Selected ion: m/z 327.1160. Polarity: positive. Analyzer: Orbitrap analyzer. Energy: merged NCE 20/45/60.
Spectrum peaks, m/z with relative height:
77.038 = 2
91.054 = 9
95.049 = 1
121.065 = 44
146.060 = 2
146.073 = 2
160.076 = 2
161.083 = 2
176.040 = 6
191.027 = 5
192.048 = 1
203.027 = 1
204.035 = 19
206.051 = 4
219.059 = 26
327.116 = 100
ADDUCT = [M+H]+
CANDIDATE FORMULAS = C18H18N2O2S (-0.5 ppm), C10H20ClFN6OS (-1.4 ppm), C18H15F5 (-2.0 ppm), C11H15FN8OS (+4.2 ppm), C13H13F3N6O (-4.8 ppm); 32 CHNOPSFCl formulas within 5 ppm
FORMULA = C18H18N2O2S
FRAGMENTS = 219.059 C11H11N2OS+, 206.051 C10H10N2OS+, 204.035 C10H8N2OS+, 191.027 C9H7N2OS+, 176.040 C9H8N2S+, 121.065 C8H9O+, 91.054 C7H7+
DIAGNOSTIC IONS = 91.054 = benzyl/tropylium
SMILES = COc1ccc(Nc2nc(Cc3cccc(OC)c3)cs2)cc1
